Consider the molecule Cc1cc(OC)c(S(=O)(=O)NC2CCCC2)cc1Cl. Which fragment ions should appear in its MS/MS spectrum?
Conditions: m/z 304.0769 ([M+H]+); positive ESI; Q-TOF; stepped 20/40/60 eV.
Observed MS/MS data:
+++ [>30%]	91.0540, 125.0157, 218.9879
++ [5-30%]	89.0385, 98.9990, 107.0476, 112.0079, 127.0308, 171.0211, 218.9919
